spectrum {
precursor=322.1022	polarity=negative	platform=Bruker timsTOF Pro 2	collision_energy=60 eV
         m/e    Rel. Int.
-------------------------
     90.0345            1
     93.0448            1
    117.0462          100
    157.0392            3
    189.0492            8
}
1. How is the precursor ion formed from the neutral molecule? [M-H]-
2. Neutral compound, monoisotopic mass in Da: 323.1092
3. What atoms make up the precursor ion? C18H16N3OS-
4. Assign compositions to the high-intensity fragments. 189.0492 C10H9N2S-
5. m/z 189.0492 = C10H9N2S-
6. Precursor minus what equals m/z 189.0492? C8H7NO
7. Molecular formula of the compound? C18H17N3OS
8. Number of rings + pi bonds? 12
9. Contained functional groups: amide; benzene ring; pyridine; thiazole
10. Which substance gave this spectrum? N-[4-(4-methyl-1,3-thiazol-2-yl)phenyl]-3-(pyridin-2-yl)propanamide
11. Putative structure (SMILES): n1c(C)csc1-c1ccc(NC(=O)CCc2ccccn2)cc1
